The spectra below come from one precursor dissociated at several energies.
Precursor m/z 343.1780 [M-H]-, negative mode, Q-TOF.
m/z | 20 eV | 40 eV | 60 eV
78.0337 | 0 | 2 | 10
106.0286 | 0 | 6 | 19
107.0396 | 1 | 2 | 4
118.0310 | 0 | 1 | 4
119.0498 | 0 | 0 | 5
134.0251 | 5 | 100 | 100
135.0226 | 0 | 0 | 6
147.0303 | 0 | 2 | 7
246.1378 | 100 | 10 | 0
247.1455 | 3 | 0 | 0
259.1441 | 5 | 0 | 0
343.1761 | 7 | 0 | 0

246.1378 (C14H18N2O2-) is most intense at low collision energy but is overtaken by 134.0251 (C7H4NO2-) at high collision energy.
- Which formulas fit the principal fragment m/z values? 246.1378 C14H18N2O2-; 134.0251 C7H4NO2-; 106.0286 C6H4NO-; 78.0337 C5H4N-
- Formula: C18H24N4O3
- Structure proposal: Cc1noc(COc2ccc(NC(=O)CCC3CCNCC3)cc2)n1
